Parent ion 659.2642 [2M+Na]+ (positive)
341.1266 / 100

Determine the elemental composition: C20H18N2O2. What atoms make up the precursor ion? C40H36N4NaO4+. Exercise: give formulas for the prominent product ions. 341.1266 C20H18N2NaO2+. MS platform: Bruker timsTOF Pro 2. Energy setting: 20 eV. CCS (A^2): 261.8.
